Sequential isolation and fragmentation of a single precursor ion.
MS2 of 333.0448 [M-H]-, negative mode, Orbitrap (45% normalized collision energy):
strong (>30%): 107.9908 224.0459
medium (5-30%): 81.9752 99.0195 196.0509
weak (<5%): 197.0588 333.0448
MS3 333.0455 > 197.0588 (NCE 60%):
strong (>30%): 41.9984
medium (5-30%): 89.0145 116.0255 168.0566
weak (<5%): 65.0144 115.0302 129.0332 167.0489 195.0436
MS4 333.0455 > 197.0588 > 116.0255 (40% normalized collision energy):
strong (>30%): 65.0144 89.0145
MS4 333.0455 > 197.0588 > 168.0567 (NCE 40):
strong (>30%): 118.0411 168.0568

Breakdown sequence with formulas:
C17H9N4O2S- -(C6H2NOS)-> C11H7N3O- -(CHO)-> C10H6N3-
Question: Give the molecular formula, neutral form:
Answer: C17H10N4O2S
Question: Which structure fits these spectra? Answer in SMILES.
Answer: N#Cc1ccsc1C(=O)Nc1ccc2nc(-c3ccco3)[nH]c2c1
